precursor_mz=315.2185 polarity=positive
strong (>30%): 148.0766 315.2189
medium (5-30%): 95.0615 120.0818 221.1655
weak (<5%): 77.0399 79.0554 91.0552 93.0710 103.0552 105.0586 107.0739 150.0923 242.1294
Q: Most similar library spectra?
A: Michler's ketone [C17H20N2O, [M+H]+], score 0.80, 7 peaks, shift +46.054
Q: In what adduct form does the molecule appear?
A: [M+H]+
Q: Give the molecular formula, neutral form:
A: C18H26N4O
Q: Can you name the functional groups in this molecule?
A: amide, pyridine, pyrazole
Q: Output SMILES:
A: Cc1cc(C)c(C(=O)N(Cc2cnn(C)c2)CC(C)C)c(C)n1
Q: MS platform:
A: Bruker timsTOF Pro 2
Q: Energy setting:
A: stepped 20/40/60 eV
Q: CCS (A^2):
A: 176.5
